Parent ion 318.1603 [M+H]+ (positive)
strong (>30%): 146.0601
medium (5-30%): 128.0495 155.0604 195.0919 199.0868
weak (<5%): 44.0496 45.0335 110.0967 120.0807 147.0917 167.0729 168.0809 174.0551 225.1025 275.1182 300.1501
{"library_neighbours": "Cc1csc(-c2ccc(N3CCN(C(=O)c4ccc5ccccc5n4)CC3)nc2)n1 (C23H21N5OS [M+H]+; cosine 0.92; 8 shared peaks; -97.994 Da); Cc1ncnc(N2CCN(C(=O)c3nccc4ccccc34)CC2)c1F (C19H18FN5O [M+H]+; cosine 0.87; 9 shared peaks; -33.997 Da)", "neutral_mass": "317.1528", "formula": "C20H19N3O", "smiles": "O=C(c1ccc2ccccc2n1)N1CCN(c2ccccc2)CC1", "instrument": "Orbitrap ID-X", "collision_energy": "60% (normalized)"}
